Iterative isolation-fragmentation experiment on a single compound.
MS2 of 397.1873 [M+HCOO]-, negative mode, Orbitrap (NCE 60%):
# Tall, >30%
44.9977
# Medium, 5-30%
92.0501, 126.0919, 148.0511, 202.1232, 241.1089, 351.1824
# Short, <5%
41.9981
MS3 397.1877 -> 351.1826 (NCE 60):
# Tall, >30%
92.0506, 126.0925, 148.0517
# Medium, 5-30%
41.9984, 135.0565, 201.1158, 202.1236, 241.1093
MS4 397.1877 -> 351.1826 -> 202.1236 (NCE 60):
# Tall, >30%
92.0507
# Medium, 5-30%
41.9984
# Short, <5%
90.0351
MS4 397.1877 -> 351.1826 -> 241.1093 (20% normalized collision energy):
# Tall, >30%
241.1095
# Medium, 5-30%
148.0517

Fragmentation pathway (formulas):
C21H25N4O4- -(CH2O2)-> C20H23N4O2- -(C7H7N3O)-> C13H16NO-
C21H25N4O4- -(CH2O2)-> C20H23N4O2- -(C7H10O)-> C13H13N4O-
Q: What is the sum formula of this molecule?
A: C20H24N4O2
Q: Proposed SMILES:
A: O=C(Nc1cc2n(n1)CCC2)c1cccc(NC(=O)C2CCCCC2)c1
